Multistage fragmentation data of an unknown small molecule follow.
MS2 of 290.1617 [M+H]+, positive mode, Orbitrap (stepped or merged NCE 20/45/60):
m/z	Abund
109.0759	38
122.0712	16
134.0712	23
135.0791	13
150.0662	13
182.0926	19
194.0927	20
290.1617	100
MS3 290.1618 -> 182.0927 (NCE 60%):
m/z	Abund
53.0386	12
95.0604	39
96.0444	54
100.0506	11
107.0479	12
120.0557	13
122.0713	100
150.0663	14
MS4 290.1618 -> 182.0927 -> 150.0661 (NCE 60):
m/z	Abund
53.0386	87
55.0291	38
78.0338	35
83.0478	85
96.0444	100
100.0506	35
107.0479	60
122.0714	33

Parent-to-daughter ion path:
C14H20N5O2+ -(C6H8N2)-> C8H12N3O2+ -(CH4O)-> C7H8N3O+
formula	C14H19N5O2
smiles	COC(=O)C1CCc2nnc(Cn3nc(C)cc3C)n2C1
